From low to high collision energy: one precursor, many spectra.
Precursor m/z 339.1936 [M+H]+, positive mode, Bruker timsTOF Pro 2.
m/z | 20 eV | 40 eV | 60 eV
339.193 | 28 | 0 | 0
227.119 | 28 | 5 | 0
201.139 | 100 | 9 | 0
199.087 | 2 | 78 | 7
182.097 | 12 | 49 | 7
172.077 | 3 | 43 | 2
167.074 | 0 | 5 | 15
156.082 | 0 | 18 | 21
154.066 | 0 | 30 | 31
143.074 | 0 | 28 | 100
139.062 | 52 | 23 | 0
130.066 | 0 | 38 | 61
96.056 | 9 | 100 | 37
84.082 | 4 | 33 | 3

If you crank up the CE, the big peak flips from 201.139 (C13H17N2+) to 143.074 (C10H9N+).
Fragments	227.119 C14H15N2O+; 201.139 C13H17N2+; 199.087 C12H11N2O+; 182.097 C13H12N+; 167.074 C12H9N+; 156.082 C11H10N+; 154.066 C11H8N+; 143.074 C10H9N+
Formula	C18H22N6O
Name	4-(1H-indol-3-yl)-N-[(1-methyl-1H-1,2,4-triazol-3-yl)methyl]piperidine-1-carboxamide
Smiles	C1CN(C(=O)NCc2ncn(C)n2)CCC1c1c[nH]c2ccccc12
